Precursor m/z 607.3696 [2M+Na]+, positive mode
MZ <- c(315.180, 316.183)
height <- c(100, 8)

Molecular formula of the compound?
C15H24N4O2
Annotate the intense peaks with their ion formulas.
315.180 C15H24N4NaO2+
What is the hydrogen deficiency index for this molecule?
6
Instrument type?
Bruker timsTOF Pro 2
CE:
stepped 20/40/60 eV
Collision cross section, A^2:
235.8
